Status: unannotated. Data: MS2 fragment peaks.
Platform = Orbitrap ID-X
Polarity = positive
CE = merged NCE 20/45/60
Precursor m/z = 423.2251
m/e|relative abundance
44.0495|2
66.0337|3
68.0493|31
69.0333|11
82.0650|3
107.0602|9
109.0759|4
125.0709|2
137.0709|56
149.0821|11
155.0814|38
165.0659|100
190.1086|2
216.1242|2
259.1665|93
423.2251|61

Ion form [M+H]+; neutral M computed as 423.2251 - 1.0073 = 422.2178.
Mass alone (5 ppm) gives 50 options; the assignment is C21H26N8O2, error -0.1 ppm, RDBE 13.
With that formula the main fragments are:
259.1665 C13H19N6+, loss of C8H8N2O2
165.0659 C8H9N2O2+, loss of C13H18N6
149.0821 C7H9N4+, loss of C14H18N4O2
137.0709 C7H9N2O+, loss of C14H18N6O
109.0759 C6H9N2+, loss of C15H18N6O2
107.0602 C6H7N2+, loss of C15H20N6O2
69.0333 C4H5O+, loss of C17H22N8O
68.0493 C4H6N+, loss of C17H21N7O2
Formula C21H26N8O2 - structure CCc1nnc2ccc(N3CC4CN(C(=O)Cn5cnc(C)c(C)c5=O)CC4C3)nn12.
